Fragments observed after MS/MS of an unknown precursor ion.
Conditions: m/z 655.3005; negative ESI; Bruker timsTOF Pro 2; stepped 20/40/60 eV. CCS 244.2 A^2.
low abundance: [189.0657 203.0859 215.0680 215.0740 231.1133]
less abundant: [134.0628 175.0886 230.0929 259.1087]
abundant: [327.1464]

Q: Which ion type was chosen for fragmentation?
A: [2M-H]-
Q: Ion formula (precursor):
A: C34H39N8O6-
Q: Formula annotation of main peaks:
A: 327.1464 C17H19N4O3-, 175.0886 C10H11N2O-
Q: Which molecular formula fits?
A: C17H20N4O3
Q: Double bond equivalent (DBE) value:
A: 10
Q: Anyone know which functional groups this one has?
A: amide; pyridine
Q: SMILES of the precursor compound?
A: CCc1onc(C)c1NC(=O)c1cc(C(C)C)nc2onc(C)c12
